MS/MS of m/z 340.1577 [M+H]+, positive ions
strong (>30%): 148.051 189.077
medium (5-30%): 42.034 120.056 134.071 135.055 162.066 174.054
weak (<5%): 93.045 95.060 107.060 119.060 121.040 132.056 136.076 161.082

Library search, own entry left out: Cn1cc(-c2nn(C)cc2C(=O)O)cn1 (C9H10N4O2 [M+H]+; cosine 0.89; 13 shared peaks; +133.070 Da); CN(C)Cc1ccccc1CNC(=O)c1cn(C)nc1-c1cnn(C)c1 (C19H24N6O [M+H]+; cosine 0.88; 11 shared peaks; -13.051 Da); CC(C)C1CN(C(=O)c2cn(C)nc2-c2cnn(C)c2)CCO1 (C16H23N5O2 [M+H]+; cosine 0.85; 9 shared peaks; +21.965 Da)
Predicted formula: C18H18FN5O
Determine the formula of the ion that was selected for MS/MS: C18H19FN5O+
Structure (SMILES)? Cn1cc(-c2nn(C)cc2C(=O)Nc2ccc(F)c(C3CC3)c2)cn1
Instrument: Orbitrap ID-X
CE: 60% (normalized)
